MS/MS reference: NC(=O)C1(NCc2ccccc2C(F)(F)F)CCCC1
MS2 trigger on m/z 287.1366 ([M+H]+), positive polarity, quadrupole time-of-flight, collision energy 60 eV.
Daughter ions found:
83.0297,43; 99.0233,23; 109.0452,962; 116.0499,62; 119.0294,107; 136.0560,58; 139.0358,65; 159.0423,1000; 202.1036,24
Ion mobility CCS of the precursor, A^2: 157.8
